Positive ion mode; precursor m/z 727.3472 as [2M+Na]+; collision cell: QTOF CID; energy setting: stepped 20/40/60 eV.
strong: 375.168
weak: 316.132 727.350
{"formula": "C21H24N2O3", "fragments": "375.168 C21H24N2NaO3+", "rdbe": "11", "smiles": "COc1ccc(C(CC(=O)Nc2ccc3c(c2)CCC3)NC(C)=O)cc1"}
